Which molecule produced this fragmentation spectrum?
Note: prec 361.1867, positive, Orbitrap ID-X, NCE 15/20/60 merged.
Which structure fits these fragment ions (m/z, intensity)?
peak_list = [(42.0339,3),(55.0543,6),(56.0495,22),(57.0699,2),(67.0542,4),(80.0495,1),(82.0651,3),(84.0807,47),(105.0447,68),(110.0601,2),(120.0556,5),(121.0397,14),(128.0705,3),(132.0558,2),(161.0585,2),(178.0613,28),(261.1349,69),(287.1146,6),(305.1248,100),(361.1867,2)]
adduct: [M+H]+
neutral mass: 360.1798
precursor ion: C18H25N4O4+
neutral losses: C4H8 (butene) to 305.1248, C5H8O2 (a Boc group, as isobutene + CO2) to 261.1349
diagnostic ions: 84.0807 = tetrahydropyridinium (piperidine type)
formula: C18H24N4O4
rdbe: 9
groups: carbamate, pyridine, piperidine
smiles: CC(C)(C)OC(=O)N1CCC(OCc2nc(-c3ccncc3)no2)CC1
name: 1-Piperidinecarboxylic acid, 4-[3-(4-pyridinyl)-1,2,4-oxadiazol-5-yl]methoxy]-, 1,1-dimethylethyl ester
